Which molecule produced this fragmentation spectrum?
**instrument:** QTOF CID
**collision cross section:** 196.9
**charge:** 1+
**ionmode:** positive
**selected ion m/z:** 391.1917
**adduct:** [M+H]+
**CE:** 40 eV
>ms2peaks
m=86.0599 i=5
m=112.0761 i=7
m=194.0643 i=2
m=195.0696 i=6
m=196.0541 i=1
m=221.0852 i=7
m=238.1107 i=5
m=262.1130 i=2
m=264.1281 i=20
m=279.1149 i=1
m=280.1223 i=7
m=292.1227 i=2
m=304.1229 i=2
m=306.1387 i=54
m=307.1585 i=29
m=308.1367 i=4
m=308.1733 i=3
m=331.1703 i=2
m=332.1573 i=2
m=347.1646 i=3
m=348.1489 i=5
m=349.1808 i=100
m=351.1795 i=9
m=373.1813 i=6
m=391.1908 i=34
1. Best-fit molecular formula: C18H26N6O2S
2. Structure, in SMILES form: CC(=O)N1CCN(c2nc3c(c(N4CCN(C(C)=O)CC4)n2)SCC3)CC1
